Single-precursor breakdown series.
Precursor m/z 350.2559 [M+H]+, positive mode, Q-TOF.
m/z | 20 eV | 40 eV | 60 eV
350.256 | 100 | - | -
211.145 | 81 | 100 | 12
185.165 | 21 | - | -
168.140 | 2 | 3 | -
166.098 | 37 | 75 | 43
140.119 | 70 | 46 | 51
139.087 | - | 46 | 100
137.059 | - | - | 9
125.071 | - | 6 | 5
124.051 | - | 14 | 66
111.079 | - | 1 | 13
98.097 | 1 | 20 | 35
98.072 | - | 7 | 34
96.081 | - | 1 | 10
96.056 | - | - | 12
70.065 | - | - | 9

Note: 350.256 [C18H32N5O2+] is the top peak at low CE, replaced by 139.087 [C7H11N2O+] once the energy is high.
Which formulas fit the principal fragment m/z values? 211.145 C11H19N2O2+; 185.165 C10H21N2O+; 166.098 C8H12N3O+; 140.119 C7H14N3+; 139.087 C7H11N2O+; 124.051 C5H6N3O+; 111.079 C7H11O+; 98.097 C6H12N+
Neutral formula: C18H31N5O2
Structure, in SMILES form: CCCc1cc(NC(=O)NC2CCN(CC3CCOC3)CC2)n(C)n1
